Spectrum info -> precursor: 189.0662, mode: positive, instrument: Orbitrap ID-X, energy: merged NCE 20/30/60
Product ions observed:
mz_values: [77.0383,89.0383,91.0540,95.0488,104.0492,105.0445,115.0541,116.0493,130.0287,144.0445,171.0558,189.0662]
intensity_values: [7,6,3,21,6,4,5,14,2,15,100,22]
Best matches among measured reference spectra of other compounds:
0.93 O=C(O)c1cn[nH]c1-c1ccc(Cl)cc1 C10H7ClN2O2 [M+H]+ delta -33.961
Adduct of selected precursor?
[M+H]+
Elemental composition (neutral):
C10H8N2O2
Structure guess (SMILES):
O=C(O)c1cn[nH]c1-c1ccccc1
